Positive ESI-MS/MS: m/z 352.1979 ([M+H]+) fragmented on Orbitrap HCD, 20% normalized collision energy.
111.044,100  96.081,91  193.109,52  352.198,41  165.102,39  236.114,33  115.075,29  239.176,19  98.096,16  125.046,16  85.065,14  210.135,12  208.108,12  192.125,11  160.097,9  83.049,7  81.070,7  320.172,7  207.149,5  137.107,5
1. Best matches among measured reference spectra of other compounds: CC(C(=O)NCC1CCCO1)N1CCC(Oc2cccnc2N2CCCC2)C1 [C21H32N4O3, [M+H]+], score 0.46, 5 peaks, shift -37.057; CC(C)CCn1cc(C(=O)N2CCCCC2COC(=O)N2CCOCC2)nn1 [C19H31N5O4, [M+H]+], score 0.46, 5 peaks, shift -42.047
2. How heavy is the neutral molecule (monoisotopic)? 351.1907
3. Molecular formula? C16H25N5O4
4. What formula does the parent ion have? C16H26N5O4+
5. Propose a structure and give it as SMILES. COC1(C(=O)NC2CCN(C(=O)c3cn[nH]n3)C(C)C2)CCCOC1
